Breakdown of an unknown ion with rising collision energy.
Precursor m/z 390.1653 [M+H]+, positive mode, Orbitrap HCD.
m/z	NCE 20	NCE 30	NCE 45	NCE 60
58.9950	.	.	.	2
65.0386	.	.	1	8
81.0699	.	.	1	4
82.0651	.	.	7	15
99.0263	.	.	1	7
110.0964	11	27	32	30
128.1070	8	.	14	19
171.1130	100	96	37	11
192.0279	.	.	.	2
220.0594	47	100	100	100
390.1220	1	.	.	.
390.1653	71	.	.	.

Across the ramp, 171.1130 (C8H15N2O2+) is the base peak at the low end and 220.0594 (C12H11FNS+) at the high end.
Fragments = 220.0594 C12H11FNS+, 171.1130 C8H15N2O2+, 128.1070 C7H14NO+, 110.0964 C7H12N+, 82.0651 C5H8N+
Formula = C20H24FN3O2S
Smiles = CC(C)(NC(=O)OC1CN2CCC1CC2)c1csc(-c2ccc(F)cc2)n1
Name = Ibiglustat
